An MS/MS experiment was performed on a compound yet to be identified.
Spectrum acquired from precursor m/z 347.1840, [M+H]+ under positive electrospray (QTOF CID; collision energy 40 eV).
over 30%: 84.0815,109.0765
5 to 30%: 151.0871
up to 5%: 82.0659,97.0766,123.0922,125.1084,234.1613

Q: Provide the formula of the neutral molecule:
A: C16H22N6O3
Q: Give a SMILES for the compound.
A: Cc1nn(C)cc1CCC(=O)N1CCCC(n2cc(C(=O)O)nn2)C1
